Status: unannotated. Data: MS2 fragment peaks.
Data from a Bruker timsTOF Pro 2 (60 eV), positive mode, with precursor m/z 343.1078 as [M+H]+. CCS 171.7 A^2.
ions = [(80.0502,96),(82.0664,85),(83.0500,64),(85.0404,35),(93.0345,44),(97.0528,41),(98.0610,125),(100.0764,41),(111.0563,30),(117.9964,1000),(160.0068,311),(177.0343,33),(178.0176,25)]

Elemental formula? C13H18N4O5S
What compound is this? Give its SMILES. Cc1noc(C2CCC(CNS(=O)(=O)c3c(C)noc3C)O2)n1
